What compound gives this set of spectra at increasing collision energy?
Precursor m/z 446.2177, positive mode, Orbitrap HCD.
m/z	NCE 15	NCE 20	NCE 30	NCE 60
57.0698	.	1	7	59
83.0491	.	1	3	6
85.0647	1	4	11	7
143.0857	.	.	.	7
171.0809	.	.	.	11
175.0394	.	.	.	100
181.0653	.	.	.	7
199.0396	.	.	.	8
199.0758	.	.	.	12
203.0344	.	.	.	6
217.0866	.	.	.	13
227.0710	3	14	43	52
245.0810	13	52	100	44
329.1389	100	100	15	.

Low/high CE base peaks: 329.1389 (C19H21O5+) / 175.0394 (C10H7O3+).
ADDUCT	[M+NH4]+
FRAGMENTS	329.1389 C19H21O5+; 245.0810 C14H13O4+; 227.0710 C14H11O3+; 217.0866 C13H13O3+; 199.0758 C13H11O2+; 175.0394 C10H7O3+; 171.0809 C12H11O+; 85.0647 C5H9O+
FORMULA	C24H28O7
SMILES	CC(C)=CC(=O)OC1c2c(ccc3ccc(=O)oc23)OC(C)(C)C1OC(=O)CC(C)C
NAME	[8,8-dimethyl-10-(3-methylbut-2-enoyloxy)-2-oxo-9,10-dihydropyrano[2,3-f]chromen-9-yl] 3-methylbutanoate
